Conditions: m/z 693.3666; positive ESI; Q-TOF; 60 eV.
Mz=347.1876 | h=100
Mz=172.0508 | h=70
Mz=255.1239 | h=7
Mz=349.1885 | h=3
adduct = [2M+H]+
neutral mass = 346.1794
formula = C21H22N4O
precursor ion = C42H45N8O2+
fragments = 347.1876 C21H23N4O+, 255.1239 C14H15N4O+, 172.0508 C9H6N3O+
rdbe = 13
name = 4-(2-methylphenyl)-1-[3-(1H-1,2,4-triazol-1-yl)benzoyl]piperidine
smiles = Cc1ccccc1C1CCN(C(=O)c2cccc(-n3cncn3)c2)CC1
